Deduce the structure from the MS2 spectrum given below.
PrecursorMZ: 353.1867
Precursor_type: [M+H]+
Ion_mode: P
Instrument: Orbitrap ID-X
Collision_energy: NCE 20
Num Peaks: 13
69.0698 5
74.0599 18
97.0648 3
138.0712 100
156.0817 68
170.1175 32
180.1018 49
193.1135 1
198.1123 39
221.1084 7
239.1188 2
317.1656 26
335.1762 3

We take [M+H]+, so the intact neutral weighs 353.1867 - 1.0073 = 352.1794 Da.
Even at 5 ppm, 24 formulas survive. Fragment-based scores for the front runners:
C16H27F3N2OS -0.6 ppm, 67%
C18H25FN2O4 -1.2 ppm, 93%
C12H26FN6O3P +1.8 ppm, 89%
C11H25FN8O2S -3.1 ppm, 86%
C11H22F2N8O3 +3.2 ppm, 91%
C18H25FN2O4 accounts for the largest share of fragment intensity and is selected (-1.2 ppm, RDBE 7).
Peak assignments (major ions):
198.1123 C10H16NO3+, loss of C8H10FNO
180.1018 C10H14NO2+, loss of C8H12FNO2
170.1175 C9H16NO2+, loss of C9H10FNO2
156.0817 C8H11FNO+, loss of C10H15NO3
138.0712 C8H9FN+, loss of C10H17NO4
Our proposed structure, C1(C(=O)NC(C(=O)NCC(O)c2ccccc2F)C(C)O)CCCC1, matches the formula C18H25FN2O4.
